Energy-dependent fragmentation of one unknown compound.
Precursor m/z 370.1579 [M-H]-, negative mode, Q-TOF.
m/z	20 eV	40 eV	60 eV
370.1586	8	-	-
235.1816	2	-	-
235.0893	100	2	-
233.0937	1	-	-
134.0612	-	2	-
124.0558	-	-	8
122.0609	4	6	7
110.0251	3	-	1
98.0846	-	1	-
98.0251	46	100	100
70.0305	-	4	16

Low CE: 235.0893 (C12H12FN2O2-) most intense. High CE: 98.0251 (C4H4NO2-) most intense.
fragments: 235.0893 C12H12FN2O2-, 98.0251 C4H4NO2-, 70.0305 C3H4NO-
formula: C20H22FN3O3
smiles: Cc1cc(C)c(CNC(=O)C2CC(=O)N(c3ccc(C)c(F)c3)C2)c(=O)[nH]1
